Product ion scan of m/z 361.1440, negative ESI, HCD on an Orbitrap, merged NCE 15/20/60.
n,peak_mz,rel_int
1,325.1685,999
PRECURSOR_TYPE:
[M+Cl]-
Monoisotopic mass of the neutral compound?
326.1743
Which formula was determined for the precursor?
C18H22ClN4O2-
Major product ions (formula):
325.1685 C18H21N4O2-
Fragment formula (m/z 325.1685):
C18H21N4O2-
Characteristic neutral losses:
ClH (hydrogen chloride) to 325.1685
Chemical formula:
C18H22N4O2
Sum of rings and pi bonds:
10
What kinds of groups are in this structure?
amide, benzene ring, piperidine, pyrazole
Q: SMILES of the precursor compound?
Cc1cc(C(=O)N2CCCC(C(=O)NC3CC3)C2)c2[nH]ncc2c1
